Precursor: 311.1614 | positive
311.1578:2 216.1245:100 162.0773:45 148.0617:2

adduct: [M+H]+
candidate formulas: C8H19F5N6O (+0.2 ppm), C16H18N6O (-0.3 ppm), C15H28ClFOS (+2.5 ppm), C11H18F4N6 (+3.9 ppm), C15H22N2O5 (+4.0 ppm); 18 CHNOPSFCl formulas within 5 ppm
formula: C16H18N6O
rdbe: 11
smiles: c1cc(OCC2CCCN(c3ccc4nncn4n3)C2)ccn1
instrument: Orbitrap ID-X
collision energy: NCE 30%
